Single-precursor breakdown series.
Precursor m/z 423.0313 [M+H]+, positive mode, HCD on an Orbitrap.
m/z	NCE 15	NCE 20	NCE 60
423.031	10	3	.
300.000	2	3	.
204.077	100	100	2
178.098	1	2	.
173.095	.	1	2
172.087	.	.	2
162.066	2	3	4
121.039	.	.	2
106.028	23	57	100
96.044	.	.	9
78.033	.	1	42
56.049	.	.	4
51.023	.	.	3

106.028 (C6H4NO+) becomes the base peak at high energy, while 204.077 (C10H10N3O2+) holds that role at low energy.
Main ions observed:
204.077 C10H10N3O2+; 106.028 C6H4NO+; 78.033 C5H4N+
Suggest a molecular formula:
C16H15IN4O2
Elucidated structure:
CC(CC(=O)Nc1ccc(I)cc1)=NNC(=O)c1cccnc1
